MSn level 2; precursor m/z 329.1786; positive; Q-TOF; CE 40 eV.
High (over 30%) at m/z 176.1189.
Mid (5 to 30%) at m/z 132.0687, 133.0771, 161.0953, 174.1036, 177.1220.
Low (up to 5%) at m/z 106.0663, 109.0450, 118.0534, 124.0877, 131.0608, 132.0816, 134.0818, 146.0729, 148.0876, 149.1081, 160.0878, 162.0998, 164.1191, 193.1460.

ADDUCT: [M+H]+
PRECURSOR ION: C18H22FN4O+
FORMULA: C18H21FN4O
RDBE: 10
SMILES: CN(C)c1ccc(C2CCCN2C(=O)Cc2ccccc2F)nn1
NAME: 1-{2-[6-(dimethylamino)pyridazin-3-yl]pyrrolidin-1-yl}-2-(2-fluorophenyl)ethan-1-one
